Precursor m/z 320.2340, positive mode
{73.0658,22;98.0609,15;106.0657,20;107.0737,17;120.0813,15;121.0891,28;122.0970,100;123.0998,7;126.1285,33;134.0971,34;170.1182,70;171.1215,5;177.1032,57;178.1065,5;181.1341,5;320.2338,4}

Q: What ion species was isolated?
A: [M+H]+
Q: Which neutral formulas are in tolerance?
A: C11H29N9S (+0.2 ppm), C18H29N3O2 (+2.3 ppm), C16H34NO3P (-2.8 ppm), C17H34ClNO2 (-3.4 ppm), C13H30ClN7 (+5.0 ppm); 10 CHNOPSFCl formulas within 10 ppm
Q: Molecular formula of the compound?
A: C18H29N3O2
Q: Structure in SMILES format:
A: CC1(C)CN(C(=O)NCC(C)(C)c2ccncc2)CC(C)(C)O1
Q: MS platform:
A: Bruker timsTOF Pro 2
Q: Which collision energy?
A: 40 eV
Q: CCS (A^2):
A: 182.2
